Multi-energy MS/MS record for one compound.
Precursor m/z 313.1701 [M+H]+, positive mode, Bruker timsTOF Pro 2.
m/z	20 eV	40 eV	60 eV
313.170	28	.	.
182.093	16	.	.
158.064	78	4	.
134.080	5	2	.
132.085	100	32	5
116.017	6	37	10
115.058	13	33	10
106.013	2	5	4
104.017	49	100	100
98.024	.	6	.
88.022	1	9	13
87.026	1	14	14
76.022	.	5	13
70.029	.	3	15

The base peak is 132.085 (C6H14NS+) when the collision energy is low and 104.017 (C3H6NOS+) when it is high.
Q: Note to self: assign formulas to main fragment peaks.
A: 182.093 C8H12N3O2+; 158.064 C7H12NOS+; 132.085 C6H14NS+; 116.017 C4H6NOS+; 115.058 C6H11S+; 104.017 C3H6NOS+; 88.022 C3H6NS+; 87.026 C4H7S+
Q: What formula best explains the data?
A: C14H24N4O2S
Q: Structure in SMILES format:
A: CC(C)c1noc(CCNC(=O)N2CCSCCC2C)n1
